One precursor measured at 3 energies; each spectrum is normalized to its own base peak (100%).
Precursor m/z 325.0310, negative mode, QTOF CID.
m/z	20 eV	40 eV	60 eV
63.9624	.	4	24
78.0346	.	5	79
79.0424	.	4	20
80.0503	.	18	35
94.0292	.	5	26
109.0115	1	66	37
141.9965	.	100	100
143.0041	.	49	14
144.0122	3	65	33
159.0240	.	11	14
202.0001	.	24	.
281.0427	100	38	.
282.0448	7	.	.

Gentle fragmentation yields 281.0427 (C12H13N2O2S2-) as the main ion, while stronger fragmentation makes 141.9965 (C5H4NO2S-) the main ion.
{"adduct": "[M-H]-", "fragments": "281.0427 C12H13N2O2S2-, 202.0001 C7H8NO2S2-, 144.0122 C5H6NO2S-, 143.0041 C5H5NO2S-, 141.9965 C5H4NO2S-, 109.0115 C6H5S-, 94.0292 C5H4NO-, 80.0503 C5H6N-", "formula": "C13H14N2O4S2", "smiles": "c1c(S(=O)(=O)N2CCc3sccc3C2)cc(C(=O)O)n1C"}
